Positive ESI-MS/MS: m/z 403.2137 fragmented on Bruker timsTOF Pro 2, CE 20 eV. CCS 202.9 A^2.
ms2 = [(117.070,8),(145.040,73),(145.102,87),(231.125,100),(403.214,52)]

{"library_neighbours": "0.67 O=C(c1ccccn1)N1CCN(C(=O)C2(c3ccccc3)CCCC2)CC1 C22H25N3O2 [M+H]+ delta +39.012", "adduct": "[M+H]+", "candidate_formulas": "C24H26N4O2 (+2.1 ppm), C21H36ClO3P (-6.6 ppm), C14H30N10S2 (-8.0 ppm), C16H27FN6O5 (+9.3 ppm); 93 CHNOPSFCl formulas within 10 ppm", "formula": "C24H26N4O2", "name": "5-{4-[1-(2-methylphenyl)cyclobutanecarbonyl]piperazine-1-carbonyl}-1H-1,3-benzodiazole", "smiles": "Cc1ccccc1C1(C(=O)N2CCN(C(=O)c3ccc4[nH]cnc4c3)CC2)CCC1"}
